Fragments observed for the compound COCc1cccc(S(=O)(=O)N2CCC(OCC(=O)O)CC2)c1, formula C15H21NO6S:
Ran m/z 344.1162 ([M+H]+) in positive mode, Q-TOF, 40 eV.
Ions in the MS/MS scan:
strong (>30%): 121.065 [C8H9O+] 89.039 [C7H5+]
medium (5-30%): 91.055 [C7H7+] 185.027 [C8H9O3S+] 77.039 [C6H5+]
weak (<5%): 82.066 [C5H8N+] 139.076 182.027 [C8H8NO2S+] 155.017 [C7H7O2S+] 236.075 [C12H14NO2S+]
